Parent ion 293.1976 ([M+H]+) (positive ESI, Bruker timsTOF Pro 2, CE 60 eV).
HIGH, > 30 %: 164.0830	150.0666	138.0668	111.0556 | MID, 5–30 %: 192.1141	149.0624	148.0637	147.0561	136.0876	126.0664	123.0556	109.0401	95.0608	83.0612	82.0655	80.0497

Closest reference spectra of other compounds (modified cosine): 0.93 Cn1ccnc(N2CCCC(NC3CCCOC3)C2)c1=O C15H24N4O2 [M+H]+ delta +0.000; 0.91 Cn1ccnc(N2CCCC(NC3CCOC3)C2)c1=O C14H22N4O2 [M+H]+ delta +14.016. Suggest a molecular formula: C15H24N4O2. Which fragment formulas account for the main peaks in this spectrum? 164.0830 C8H10N3O+, 150.0666 C7H8N3O+, 138.0668 C6H8N3O+. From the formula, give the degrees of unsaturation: 6. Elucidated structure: CC1OCCC1NC1CCCN(c2nccn(C)c2=O)C1.
